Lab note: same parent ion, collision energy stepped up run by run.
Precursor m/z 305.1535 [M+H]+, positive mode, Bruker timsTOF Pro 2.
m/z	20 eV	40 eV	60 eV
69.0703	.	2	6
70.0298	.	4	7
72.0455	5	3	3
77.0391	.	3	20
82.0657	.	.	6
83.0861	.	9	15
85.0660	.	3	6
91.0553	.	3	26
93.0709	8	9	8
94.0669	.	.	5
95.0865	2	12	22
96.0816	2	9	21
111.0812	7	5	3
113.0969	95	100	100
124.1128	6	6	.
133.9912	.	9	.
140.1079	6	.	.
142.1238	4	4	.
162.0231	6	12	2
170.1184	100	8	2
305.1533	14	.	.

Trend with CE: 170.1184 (C9H16NO2+) dominant early, 113.0969 (C7H13O+) dominant late.
What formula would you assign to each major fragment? 170.1184 C9H16NO2+; 162.0231 C5H8NO3S+; 113.0969 C7H13O+; 96.0816 C6H10N+; 95.0865 C7H11+; 83.0861 C6H11+
Formula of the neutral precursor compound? C13H24N2O4S
Compound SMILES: CN(CCC1CCOCC1)C(=O)N1CCS(=O)(=O)CC1
Proper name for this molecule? N-methyl-N-[2-(oxan-4-yl)ethyl]-1,1-dioxo-1lambda6-thiomorpholine-4-carboxamide
